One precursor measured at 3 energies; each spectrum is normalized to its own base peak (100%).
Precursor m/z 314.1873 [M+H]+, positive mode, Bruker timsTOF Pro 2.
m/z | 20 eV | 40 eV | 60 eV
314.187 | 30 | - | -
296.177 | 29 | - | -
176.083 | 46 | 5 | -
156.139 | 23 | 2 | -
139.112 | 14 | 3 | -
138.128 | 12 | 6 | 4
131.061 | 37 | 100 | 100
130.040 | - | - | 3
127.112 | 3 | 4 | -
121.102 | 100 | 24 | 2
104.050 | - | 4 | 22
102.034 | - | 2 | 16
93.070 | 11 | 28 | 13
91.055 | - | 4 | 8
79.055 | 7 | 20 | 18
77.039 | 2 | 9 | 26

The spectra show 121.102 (C9H13+) as the strongest signal at low energy, with 131.061 (C8H7N2+) taking its place at high energy.
Key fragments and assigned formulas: 296.177 C18H22N3O+; 176.083 C9H10N3O+; 156.139 C9H18NO+; 139.112 C9H15O+; 138.128 C9H16N+; 131.061 C8H7N2+; 121.102 C9H13+; 104.050 C7H6N+. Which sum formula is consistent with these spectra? C18H23N3O2. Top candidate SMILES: N#Cc1ccc(NCC(=O)N2CCC(O)C23CCCCC3)cc1.
